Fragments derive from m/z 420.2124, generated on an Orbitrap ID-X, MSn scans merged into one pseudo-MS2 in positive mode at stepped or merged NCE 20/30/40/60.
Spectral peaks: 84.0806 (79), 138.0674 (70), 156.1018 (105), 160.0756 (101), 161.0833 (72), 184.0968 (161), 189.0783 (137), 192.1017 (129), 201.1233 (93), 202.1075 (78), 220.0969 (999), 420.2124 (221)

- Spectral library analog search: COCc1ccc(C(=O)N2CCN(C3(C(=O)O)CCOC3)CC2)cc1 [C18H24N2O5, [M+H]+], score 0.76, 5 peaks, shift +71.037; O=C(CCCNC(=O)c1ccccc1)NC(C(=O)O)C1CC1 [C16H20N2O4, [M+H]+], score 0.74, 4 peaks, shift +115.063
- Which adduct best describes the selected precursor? [M+H]+
- Based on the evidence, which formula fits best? C21H29N3O6
- Note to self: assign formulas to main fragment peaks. 220.0969 C12H14NO3+; 201.1233 C9H17N2O3+; 192.1017 C11H14NO2+; 189.0783 C11H11NO2+; 184.0968 C9H14NO3+; 160.0756 C10H10NO+; 156.1018 C8H14NO2+; 84.0806 C5H10N+
- Putative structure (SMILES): CCOC(=O)C1CCN(C(=O)NC2CC(=O)N(c3ccc(OC)c(OC)c3)C2)CC1
